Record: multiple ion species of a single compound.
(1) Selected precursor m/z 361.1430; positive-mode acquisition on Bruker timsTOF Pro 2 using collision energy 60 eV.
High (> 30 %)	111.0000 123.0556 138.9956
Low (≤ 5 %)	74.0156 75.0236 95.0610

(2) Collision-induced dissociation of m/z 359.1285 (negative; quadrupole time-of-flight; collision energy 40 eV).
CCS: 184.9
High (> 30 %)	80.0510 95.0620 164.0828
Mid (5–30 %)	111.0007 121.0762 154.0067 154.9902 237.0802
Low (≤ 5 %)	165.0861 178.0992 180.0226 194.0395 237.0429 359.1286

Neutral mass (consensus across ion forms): 360.1357 from 361.1430 as [M+H]+; 360.1358 from 359.1285 as [M-H]-
{"formula": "C18H21ClN4O2", "fragments": "from the [M+H]+ precursor, 138.9956 C7H4ClO+; 123.0556 C6H7N2O+; 111.0000 C6H4Cl+; 75.0236 C6H3+", "name": "1-(3-chlorobenzoyl)-4-(4,5-dimethyl-1H-pyrazole-3-carbonyl)-1,4-diazepane", "smiles": "Cc1[nH]nc(C(=O)N2CCCN(C(=O)c3cccc(Cl)c3)CC2)c1C"}
